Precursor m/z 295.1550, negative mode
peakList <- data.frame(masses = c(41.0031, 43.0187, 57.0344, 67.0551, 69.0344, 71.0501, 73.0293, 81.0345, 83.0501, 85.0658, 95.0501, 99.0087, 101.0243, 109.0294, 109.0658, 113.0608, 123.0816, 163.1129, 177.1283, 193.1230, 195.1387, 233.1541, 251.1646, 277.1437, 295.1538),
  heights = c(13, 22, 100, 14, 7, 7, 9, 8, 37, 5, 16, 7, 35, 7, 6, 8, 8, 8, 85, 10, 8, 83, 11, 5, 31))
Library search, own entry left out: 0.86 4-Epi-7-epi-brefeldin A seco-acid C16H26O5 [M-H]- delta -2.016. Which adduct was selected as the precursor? [M-H]-. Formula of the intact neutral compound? C16H24O5. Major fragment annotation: 233.1541 C15H21O2-; 177.1283 C12H17O-; 101.0243 C4H5O3-; 95.0501 C6H7O-; 83.0501 C5H7O-; 67.0551 C5H7-; 57.0344 C3H5O-; 43.0187 C2H3O-. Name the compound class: Fatty Acyls / Fatty acids and conjugates. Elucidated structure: C(=O)(O)C=CC(O)C1CC(O)CC1C=CCCCC(C)=O. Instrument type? Orbitrap ID-X. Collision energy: NCE 30%.
